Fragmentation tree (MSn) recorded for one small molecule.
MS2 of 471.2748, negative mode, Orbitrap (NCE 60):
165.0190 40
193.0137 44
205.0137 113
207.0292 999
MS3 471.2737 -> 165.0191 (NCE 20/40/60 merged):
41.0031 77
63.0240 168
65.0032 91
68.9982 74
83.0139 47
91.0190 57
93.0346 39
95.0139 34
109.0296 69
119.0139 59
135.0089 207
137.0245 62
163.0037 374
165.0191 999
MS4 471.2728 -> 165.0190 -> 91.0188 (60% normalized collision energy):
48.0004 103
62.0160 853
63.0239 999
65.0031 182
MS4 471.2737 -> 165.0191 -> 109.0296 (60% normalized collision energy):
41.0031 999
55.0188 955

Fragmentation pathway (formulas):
C28H39O6- -(C20H34O2)-> C8H5O4- -(C2O2)-> C6H5O2-
{"adduct": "[M-H]-", "formula": "C28H40O6", "smiles": "CC(C)CC(c1c(O)c(C=O)c(O)c(C=O)c1O)C1(C)CCC2C1C1C(CCC2(C)O)C1(C)C"}
